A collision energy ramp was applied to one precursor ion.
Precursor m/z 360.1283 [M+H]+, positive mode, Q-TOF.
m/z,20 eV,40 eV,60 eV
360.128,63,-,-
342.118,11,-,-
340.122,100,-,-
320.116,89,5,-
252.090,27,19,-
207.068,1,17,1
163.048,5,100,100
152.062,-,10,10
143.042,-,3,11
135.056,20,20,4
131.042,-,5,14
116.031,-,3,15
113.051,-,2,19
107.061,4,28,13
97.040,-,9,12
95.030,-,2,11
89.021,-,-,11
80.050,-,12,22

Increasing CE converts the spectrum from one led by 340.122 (C14H16F2N5O3+) to one led by 163.048 (C6H6F3N2+).
- Key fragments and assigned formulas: 342.118 C14H15F3N5O2+, 340.122 C14H16F2N5O3+, 320.116 C14H15FN5O3+, 163.048 C6H6F3N2+, 135.056 C7H7N2O+, 116.031 C5H4F2N+, 113.051 C5H6FN2+, 107.061 C6H7N2+
- Formula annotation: C14H16F3N5O3
- Can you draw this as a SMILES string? Cc1cn(CC(=O)NC2COCC2Oc2cn[nH]c2)nc1C(F)(F)F
